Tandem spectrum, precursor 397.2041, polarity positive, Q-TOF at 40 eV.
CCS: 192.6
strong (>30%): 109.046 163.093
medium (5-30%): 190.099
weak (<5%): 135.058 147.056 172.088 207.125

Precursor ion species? [M+H]+. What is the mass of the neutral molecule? 396.1962. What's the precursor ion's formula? C22H26FN4O2+. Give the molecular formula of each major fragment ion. 163.093 C11H12F+, 109.046 C7H6F+. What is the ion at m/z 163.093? C11H12F+. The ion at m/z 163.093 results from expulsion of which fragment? C11H14N4O2. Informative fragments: 109.046 = fluorobenzyl. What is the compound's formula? C22H25FN4O2. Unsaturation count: 12. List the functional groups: amide, aniline nitrogen, benzene ring, pyridine, piperazine, aryl fluoride. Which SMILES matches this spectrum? c1(F)cccc(C2(C(=O)N3CCN(c4ncccc4C(N)=O)CC3)CCCC2)c1.
